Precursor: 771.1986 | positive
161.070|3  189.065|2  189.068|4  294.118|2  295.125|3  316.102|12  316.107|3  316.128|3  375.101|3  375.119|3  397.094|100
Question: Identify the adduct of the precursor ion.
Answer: [2M+Na]+
Question: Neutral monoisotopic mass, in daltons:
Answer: 374.1049
Question: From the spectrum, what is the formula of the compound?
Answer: C17H18N4O4S
Question: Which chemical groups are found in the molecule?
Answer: amide; sulfonamide; benzene ring; imidazole
Question: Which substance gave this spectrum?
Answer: 2-(3-methyl-2-oxo-2,3-dihydro-1H-1,3-benzodiazol-1-yl)-N-[4-(sulfamoylmethyl)phenyl]acetamide
Question: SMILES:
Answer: Cn1c(=O)n(CC(=O)Nc2ccc(CS(N)(=O)=O)cc2)c2ccccc21
Question: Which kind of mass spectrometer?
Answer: Bruker timsTOF Pro 2
Question: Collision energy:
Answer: 40 eV
Question: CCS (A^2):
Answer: 262.5
